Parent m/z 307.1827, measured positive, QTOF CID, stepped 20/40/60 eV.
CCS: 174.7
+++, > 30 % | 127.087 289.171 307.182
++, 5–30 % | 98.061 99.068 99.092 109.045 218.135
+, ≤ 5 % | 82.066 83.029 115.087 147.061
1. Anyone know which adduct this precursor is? [M+H]+
2. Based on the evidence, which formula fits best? C17H23FN2O2
3. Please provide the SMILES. CN1CCC(N2CCC(O)(Cc3cccc(F)c3)CC2)C1=O
